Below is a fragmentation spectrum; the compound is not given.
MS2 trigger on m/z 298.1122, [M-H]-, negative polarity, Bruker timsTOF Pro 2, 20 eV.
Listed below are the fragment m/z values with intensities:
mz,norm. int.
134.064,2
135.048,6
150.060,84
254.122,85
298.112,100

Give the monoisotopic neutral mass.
299.1191
Which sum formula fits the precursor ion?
C14H20NO4S-
Key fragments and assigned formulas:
254.122 C13H20NO2S-; 150.060 C5H12NO2S-; 135.048 C5H11O2S-
Looking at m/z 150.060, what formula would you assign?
C5H12NO2S-
Neutral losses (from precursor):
CO2 (carbon dioxide) to 254.122
Formula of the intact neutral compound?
C14H21NO4S
Total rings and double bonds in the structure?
5
Which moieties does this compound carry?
carboxylic acid, sulfonamide, benzene ring
Can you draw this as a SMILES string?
Cc1cc(CNS(=O)(=O)CC(C)(C)C)ccc1C(=O)O
